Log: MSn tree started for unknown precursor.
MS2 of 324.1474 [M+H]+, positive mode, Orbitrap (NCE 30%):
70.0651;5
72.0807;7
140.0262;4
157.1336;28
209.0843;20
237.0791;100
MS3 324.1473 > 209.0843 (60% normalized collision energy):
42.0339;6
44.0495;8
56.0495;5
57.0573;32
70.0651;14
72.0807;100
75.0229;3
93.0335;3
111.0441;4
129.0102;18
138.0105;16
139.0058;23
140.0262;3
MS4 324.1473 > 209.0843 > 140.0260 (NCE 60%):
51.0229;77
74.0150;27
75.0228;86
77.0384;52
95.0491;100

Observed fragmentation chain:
C16H23ClN3O2+ -(C5H9NO2)-> C11H14ClN2+ -(C4H7N)-> C7H7ClN+
Molecular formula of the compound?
C16H22ClN3O2
Putative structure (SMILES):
CC(C)NC(=O)CN(C)C1CCN(c2ccccc2Cl)C1=O
